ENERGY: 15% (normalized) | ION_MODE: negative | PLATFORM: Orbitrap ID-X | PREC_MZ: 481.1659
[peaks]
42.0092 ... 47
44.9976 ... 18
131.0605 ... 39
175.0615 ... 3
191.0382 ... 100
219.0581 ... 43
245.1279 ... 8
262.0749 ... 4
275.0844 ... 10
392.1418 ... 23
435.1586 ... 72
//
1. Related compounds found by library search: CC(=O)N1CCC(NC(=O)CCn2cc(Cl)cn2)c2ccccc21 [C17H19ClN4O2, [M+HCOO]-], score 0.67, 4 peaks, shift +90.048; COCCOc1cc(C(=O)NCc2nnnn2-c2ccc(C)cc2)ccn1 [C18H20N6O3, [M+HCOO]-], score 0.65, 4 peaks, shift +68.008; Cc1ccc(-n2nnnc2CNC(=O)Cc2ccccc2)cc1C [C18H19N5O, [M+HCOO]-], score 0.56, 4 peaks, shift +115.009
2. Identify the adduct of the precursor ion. [M+HCOO]-
3. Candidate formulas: C22H24N6O2S (-1.0 ppm), C20H34FO3PS2 (+1.4 ppm), C19H33O7PS (-1.8 ppm), C16H29ClN6O4S (+4.0 ppm); 108 CHNOPSFCl formulas within 5 ppm
4. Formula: C22H24N6O2S
5. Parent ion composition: C23H25N6O4S-
6. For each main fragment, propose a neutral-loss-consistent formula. 219.0581 C9H9N5S-
7. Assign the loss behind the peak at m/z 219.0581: C14H16NO4
8. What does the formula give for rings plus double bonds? 14
9. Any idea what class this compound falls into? Organoheterocyclic compounds > Azoles > Tetrazoles
10. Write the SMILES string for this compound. COc1ccc2c(CCNC(=O)C(C)Sc3nnnn3-c3cccc(C)c3)c[nH]c2c1
